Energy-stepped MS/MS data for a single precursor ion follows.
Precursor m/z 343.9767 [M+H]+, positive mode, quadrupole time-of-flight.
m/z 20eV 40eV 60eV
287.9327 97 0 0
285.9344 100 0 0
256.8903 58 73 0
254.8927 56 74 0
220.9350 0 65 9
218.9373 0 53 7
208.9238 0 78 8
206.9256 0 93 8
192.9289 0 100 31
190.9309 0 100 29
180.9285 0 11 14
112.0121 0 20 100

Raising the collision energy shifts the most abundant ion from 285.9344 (C7H7BrF2NO2S+) to 112.0121 (C6H2F2+).
List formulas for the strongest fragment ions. 285.9344 C7H7BrF2NO2S+, 254.8927 C6H2BrF2O2S+, 190.9309 C6H2BrF2+, 112.0121 C6H2F2+
Deduce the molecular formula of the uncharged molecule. C10H12BrF2NO3S
Structure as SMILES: CC(CO)N(C)S(=O)(=O)c1ccc(F)c(Br)c1F
